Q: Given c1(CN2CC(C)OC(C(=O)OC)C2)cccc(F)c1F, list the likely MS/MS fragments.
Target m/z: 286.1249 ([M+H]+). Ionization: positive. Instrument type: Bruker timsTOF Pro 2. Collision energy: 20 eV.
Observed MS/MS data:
127.0357 (0.40) [C7H5F2+]; 158.0818 (0.05) [C7H12NO3+]; 196.0938 (0.05) [C11H12F2N+]; 198.1089 (0.03) [C11H14F2N+]; 226.1040 (0.39) [C12H14F2NO+]; 228.0835 (0.08) [C11H12F2NO2+]; 286.1253 (1.00) [C14H18F2NO3+]
